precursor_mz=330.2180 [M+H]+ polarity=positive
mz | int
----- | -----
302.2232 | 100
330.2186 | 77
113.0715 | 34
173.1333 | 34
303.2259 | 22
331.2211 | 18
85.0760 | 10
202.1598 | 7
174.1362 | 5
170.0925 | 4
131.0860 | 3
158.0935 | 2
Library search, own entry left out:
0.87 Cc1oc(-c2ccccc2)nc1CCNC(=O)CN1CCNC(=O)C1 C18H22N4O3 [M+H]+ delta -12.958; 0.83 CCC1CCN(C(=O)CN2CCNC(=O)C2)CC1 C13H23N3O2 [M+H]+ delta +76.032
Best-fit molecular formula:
C19H27N3O2
What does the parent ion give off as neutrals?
CO (carbon monoxide) to 302.2232
What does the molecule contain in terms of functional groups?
amide; lactam; tertiary amine; benzene ring; piperazine; pyrrolidine
What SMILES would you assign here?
Cc1ccc(C2CCN(C(=O)CN3CCNC(=O)C3)C2(C)C)cc1
Which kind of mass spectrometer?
Bruker timsTOF Pro 2
Which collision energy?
20 eV
Collision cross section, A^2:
189.7
